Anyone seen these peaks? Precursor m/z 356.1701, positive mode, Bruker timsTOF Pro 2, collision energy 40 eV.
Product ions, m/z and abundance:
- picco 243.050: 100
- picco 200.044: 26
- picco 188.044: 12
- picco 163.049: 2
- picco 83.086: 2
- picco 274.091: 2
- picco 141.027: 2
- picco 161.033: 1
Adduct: [M+H]+
Precursor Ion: C16H21F3N5O+
Fragments: 243.050 C9H6F3N4O+, 200.044 C8H5F3N3+, 188.044 C7H5F3N3+
Formula: C16H20F3N5O
Rdbe: 8
Groups: urea; pyridine; trifluoromethyl
Smiles: CC(N(C)C(=O)NCc1nnc2ccc(C(F)(F)F)cn12)C1(C)CC1
